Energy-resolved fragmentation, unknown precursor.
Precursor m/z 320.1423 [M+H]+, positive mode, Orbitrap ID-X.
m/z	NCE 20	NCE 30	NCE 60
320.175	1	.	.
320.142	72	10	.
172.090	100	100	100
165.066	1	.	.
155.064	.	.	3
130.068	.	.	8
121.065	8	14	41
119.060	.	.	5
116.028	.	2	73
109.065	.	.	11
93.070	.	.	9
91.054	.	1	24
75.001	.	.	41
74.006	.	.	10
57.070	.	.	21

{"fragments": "172.090 C7H14N3S+; 121.065 C8H9O+; 116.028 C3H6N3S+; 109.065 C7H9O+; 91.054 C7H7+; 57.070 C4H9+", "formula": "C16H21N3O2S", "smiles": "COc1ccccc1CC(=O)Nc1nnc(CC(C)(C)C)s1"}
